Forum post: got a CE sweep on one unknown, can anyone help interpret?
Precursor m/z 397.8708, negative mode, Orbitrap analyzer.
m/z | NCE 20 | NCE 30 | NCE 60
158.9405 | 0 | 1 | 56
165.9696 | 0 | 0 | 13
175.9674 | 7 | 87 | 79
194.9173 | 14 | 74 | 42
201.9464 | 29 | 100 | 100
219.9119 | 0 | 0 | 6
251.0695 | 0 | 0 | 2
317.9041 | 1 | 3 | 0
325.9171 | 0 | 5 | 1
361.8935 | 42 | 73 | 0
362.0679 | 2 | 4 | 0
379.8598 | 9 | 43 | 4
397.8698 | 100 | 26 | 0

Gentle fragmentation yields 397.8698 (C13H5Cl5NO3-) as the main ion, while stronger fragmentation makes 201.9464 (C7H2Cl2NO2-) the main ion.
Adduct: [M-H]-
Fragments: 379.8598 C13H3Cl5NO2-, 361.8935 C13H4Cl4NO3-, 201.9464 C7H2Cl2NO2-, 194.9173 C6H2Cl3O-, 175.9674 C6H4Cl2NO-, 165.9696 C7HClNO2-, 158.9405 C6HCl2O-
Formula: C13H6Cl5NO3
Class: Anilides
Smiles: O=C(Nc1cc(Cl)cc(Cl)c1O)c1c(O)c(Cl)cc(Cl)c1Cl
Name: Oxyclozanide
